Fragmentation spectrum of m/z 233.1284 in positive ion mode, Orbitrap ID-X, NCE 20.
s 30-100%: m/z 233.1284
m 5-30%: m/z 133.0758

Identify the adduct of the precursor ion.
[M+H]+
What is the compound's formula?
C13H16N2O2
Elemental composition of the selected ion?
C13H17N2O2+
SMILES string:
Cc1nc2ccccc2n1C(C(=O)O)C(C)C
What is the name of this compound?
3-methyl-2-(2-methyl-1H-1,3-benzodiazol-1-yl)butanoic acid
